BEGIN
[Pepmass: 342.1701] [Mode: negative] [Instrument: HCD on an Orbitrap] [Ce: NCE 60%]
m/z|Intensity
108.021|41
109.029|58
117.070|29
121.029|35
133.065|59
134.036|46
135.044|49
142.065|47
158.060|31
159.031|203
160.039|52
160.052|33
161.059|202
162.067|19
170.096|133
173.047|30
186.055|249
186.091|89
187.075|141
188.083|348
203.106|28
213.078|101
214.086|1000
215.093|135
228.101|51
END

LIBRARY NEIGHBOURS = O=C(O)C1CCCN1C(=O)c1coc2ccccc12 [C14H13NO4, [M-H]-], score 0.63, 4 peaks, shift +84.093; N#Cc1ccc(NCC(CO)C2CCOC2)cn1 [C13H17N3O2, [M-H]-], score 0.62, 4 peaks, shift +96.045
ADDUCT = [M-H]-
FORMULA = C20H25NO4
FRAGMENTS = 214.086 C13H12NO2-; 188.083 C12H12O2-; 186.055 C11H8NO2-; 161.059 C10H9O2-; 159.031 C9H5NO2-
GROUPS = carboxylic acid; methoxy; nitrile; benzene ring
SMILES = COc1ccc(C2(C#N)CCC(C(=O)O)CC2)cc1OC1CCCC1
NAME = Cilomilast
